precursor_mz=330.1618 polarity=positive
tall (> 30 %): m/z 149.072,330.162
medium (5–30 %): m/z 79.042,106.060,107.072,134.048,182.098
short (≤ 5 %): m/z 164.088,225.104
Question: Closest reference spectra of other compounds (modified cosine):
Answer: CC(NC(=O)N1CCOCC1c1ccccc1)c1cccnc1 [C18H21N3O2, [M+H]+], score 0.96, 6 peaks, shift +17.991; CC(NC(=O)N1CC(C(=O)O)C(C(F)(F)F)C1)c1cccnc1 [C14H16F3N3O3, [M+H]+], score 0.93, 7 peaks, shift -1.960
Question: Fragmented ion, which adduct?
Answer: [M+H]+
Question: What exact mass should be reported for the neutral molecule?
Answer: 329.1540
Question: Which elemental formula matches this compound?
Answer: C18H20FN3O2
Question: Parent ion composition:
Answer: C18H21FN3O2+
Question: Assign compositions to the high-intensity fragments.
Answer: 182.098 C10H13FNO+; 134.048 C7H6N2O+; 107.072 C7H9N+; 79.042 C5H5N+
Question: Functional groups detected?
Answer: urea, benzene ring, pyridine, morpholine, aryl fluoride
Question: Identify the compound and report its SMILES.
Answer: CC(NC(=O)N1CCOC(c2cccc(F)c2)C1)c1cccnc1
Question: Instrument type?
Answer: Bruker timsTOF Pro 2
Question: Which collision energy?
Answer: 20/40/60 eV combined
Question: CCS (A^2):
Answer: 173.3
